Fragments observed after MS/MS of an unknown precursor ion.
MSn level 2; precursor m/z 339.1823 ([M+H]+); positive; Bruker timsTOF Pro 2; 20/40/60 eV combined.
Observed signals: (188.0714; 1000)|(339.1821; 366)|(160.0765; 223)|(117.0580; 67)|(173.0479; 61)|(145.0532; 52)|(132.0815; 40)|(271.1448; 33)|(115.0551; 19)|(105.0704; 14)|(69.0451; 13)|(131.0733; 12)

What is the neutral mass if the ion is [M+H]+? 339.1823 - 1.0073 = 338.1750 Da.
Of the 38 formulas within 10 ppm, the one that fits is C19H22N4O2 (+2.2 ppm, RDBE 11).
Major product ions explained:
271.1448 C16H19N2O2+, loss of C3H4N2
188.0714 C11H10NO2+, loss of C8H13N3
160.0765 C10H10NO+, loss of C9H13N3O
132.0815 C9H10N+, loss of C10H13N3O2
117.0580 C8H7N+, loss of C11H16N3O2
Product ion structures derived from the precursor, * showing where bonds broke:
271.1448 *C1CCN(C(=O)c2ccc3c(c2)C(C)(C)C(=O)N3)CC1
188.0714 *C(=O)c1ccc2c(c1)C(C)(C)C(=O)N2
160.0765 *c1ccc2c(c1)C(C)(C)C(=O)N2
Our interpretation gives 5-[4-(1H-imidazol-1-yl)piperidine-1-carbonyl]-3,3-dimethyl-2,3-dihydro-1H-indol-2-one (C19H22N4O2): CC1(C)C(=O)Nc2ccc(C(=O)N3CCC(n4ccnc4)CC3)cc21
